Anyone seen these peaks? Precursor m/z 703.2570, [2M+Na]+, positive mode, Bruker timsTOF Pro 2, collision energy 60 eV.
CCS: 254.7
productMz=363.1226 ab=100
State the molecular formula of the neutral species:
C18H17FN4O2
